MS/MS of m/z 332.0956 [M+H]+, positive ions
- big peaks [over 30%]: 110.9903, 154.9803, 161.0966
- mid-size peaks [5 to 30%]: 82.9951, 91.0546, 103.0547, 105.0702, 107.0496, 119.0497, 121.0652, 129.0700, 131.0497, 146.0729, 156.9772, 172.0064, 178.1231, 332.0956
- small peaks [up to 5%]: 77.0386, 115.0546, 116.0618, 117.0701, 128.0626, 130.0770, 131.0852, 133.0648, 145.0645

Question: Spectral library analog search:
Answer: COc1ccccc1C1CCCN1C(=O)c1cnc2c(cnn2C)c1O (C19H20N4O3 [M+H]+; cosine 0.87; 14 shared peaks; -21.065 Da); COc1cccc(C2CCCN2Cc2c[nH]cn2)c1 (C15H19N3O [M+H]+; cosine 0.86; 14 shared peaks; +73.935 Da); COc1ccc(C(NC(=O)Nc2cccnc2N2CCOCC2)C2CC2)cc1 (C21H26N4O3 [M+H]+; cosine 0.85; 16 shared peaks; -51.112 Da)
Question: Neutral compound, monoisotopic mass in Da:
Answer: 331.0878
Question: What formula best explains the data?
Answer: C17H17NO4S
Question: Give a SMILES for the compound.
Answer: c1ccc(C2(CNC(=O)c3ccc(C(=O)O)s3)CC2)c(OC)c1
Question: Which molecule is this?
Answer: 5-({[1-(2-methoxyphenyl)cyclopropyl]methyl}carbamoyl)thiophene-2-carboxylic acid
Question: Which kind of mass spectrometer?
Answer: Bruker timsTOF Pro 2
Question: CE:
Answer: stepped 20/40/60 eV
Question: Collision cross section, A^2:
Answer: 177.4
